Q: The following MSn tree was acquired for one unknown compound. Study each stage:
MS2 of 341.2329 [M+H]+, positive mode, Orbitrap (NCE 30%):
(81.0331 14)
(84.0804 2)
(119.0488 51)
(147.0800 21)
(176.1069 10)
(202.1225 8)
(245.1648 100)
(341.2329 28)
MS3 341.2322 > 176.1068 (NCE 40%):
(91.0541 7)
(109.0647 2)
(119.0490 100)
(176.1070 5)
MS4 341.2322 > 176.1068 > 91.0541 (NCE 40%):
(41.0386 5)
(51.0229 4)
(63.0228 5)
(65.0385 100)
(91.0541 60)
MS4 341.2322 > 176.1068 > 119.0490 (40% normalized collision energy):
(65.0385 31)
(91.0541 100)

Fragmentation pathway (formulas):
C20H29N4O+ -(C9H15N3)-> C11H14NO+ -(C4H7NO)-> C7H7+
C20H29N4O+ -(C9H15N3)-> C11H14NO+ -(C3H7N)-> C8H7O+
formula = C20H28N4O
smiles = Cc1cc(C)n(CCN2CCCN(C(=O)c3ccccc3C)CC2)n1
